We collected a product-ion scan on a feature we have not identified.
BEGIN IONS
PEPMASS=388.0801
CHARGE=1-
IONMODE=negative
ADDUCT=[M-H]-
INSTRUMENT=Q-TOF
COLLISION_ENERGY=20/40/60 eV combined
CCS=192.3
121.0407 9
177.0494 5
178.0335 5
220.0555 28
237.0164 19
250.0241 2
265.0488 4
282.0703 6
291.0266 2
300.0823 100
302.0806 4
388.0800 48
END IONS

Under [M-H]-, neutral M equals 388.0801 + 1.0073 = 389.0874 Da.
160 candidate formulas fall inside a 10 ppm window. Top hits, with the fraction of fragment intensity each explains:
C18H11N7O4 +0.3 ppm, 100%
C11H16F4N5O4P -0.6 ppm, 100%
C16H13F2N7OS +0.9 ppm, 100%
C18H19N3O3S2 +1.5 ppm, 100%
C15H15ClF3N5O2 +1.9 ppm, 100%
Candidates C18H19N3O3S2 and C18H11N7O4 explain the spectrum equally; C18H19N3O3S2 is correct (+1.5 ppm, RDBE 11).
How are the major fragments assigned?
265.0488 C12H13N2OS2-, loss of C6H5NO2
237.0164 C10H9N2OS2-, loss of C8H9NO2
177.0494 C9H9N2S-, loss of C9H9NO3S
Annotation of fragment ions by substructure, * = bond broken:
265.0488 *C(C)Sc1nc2sc3c(c2c(=O)[nH]1)CCCC3
237.0164 *Sc1nc2sc3c(c2c(=O)[nH]1)CCCC3
Annotation: CC(Sc1nc2sc3c(c2c(=O)[nH]1)CCCC3)C(=O)NCc1ccco1, C18H19N3O3S2
